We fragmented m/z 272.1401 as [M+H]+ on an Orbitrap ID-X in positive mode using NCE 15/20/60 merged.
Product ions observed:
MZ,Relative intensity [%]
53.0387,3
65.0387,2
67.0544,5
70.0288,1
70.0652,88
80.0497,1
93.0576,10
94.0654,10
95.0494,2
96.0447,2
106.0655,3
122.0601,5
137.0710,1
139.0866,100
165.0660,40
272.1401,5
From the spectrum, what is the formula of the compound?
C15H17N3O2
Q: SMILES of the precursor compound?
Cc1ccc(NC(=O)N2CCCC2c2ccon2)cc1
